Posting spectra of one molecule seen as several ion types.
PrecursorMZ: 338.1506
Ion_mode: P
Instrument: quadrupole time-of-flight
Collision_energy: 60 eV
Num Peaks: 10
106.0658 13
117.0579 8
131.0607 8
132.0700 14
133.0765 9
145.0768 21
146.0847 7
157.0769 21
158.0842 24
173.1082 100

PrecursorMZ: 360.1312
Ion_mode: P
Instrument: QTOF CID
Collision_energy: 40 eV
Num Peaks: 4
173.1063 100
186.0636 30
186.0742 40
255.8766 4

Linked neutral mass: 337.1433 from 338.1506 as [M+H]+, 337.1420 from 360.1312 as [M+Na]+
FORMULA: C19H19N3O3
FRAGMENTS: from the [M+H]+ precursor, 173.1082 C11H13N2+; 158.0842 C10H10N2+; 157.0769 C10H9N2+; 145.0768 C9H9N2+; 132.0700 C8H8N2+
SMILES: Cc1ccc2c(c1)nc(CCNC(=O)c1ccc(C(=O)O)cc1)n2C
